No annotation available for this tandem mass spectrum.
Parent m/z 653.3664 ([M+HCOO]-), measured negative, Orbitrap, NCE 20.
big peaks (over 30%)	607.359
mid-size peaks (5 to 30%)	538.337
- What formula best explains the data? C33H48N6O5
- Give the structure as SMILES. CCC(C)C(NC(=O)C(CC1CCCCC1)NC(=O)c1ccno1)C(=O)NCc1cccc(C(=O)N2CCC(CN)CC2)c1
